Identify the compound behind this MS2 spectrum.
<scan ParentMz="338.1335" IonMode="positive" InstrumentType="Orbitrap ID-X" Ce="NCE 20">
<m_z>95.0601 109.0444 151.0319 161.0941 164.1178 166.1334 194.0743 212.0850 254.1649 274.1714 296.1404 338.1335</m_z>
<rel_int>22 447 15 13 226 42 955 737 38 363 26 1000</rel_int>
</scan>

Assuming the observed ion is [M+H]+, M is 338.1335 - 1.0073 = 337.1262 Da.
How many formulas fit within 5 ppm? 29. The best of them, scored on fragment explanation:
C16H20FN3O2S +0.6 ppm, 99%
C13H21F2N3O3S -2.8 ppm, 98%
C11H21ClFN7S +3.1 ppm, 86%
C13H18F3N3O4 +3.8 ppm, 85%
Record: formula C16H20FN3O2S; mass accuracy +0.6 ppm; RDBE 8; chosen by fragment support.
Top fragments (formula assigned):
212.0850 C9H14N3OS+, loss of C7H7FO
194.0743 C9H12N3S+, loss of C7H9FO2
166.1334 C9H16N3+, loss of C7H5FO2S
164.1178 C9H14N3+, loss of C7H7FO2S
109.0444 C7H6F+, loss of C9H15N3O2S; fluorobenzyl
Each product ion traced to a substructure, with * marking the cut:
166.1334 *N1CCCC(c2ccn(C)n2)C1
164.1178 *N1CCCC(c2ccn(C)n2)C1
109.0444 *Cc1ccccc1F
Identified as Cn1ccc(C2CCCN(S(=O)(=O)Cc3ccccc3F)C2)n1 (molecular formula C16H20FN3O2S).
Closely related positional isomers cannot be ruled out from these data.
